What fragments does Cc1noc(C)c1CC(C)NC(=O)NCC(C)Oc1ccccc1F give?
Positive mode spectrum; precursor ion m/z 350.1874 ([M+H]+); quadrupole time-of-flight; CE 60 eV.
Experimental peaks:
70.029; 0.07 "C3H4NO+"
77.039; 0.14
79.055; 0.09 "C6H7+"
80.050; 0.38 "C5H6N+"
81.058; 0.29 "C5H7N+"
94.066; 0.21 "C6H8N+"
95.073; 0.31 "C6H9N+"
96.081; 1.00 "C6H10N+"
101.071; 0.04 "C4H9N2O+"
107.061; 0.12 "C6H7N2+"
110.060; 0.06 "C6H8NO+"
110.097; 0.04 "C7H12N+"
113.041; 0.04 "C6H6FO+"
122.061; 0.06 "C7H8NO+"
138.093; 0.26
181.099; 0.04
Collision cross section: 178.4
